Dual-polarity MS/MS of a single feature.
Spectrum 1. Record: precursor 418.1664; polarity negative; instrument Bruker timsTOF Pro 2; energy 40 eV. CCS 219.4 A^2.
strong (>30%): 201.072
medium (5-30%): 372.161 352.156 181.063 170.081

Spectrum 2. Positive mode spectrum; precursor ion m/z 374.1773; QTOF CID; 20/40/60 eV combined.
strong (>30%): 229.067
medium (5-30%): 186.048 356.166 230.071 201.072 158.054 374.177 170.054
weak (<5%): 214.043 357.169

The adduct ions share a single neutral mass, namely 373.1682 from 418.1664 as [M+HCOO]-, 373.1700 from 374.1773 as [M+H]+.
Based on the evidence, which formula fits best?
C21H24FNO4
Write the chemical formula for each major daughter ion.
from the [M+HCOO]- precursor, 372.161 C21H23FNO4-; 201.072 C13H10FO-; 170.081 C8H12NO3-
Structural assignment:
COc1ccc(-c2ccc(C(=O)NCC(O)C3CCOCC3)c(F)c2)cc1
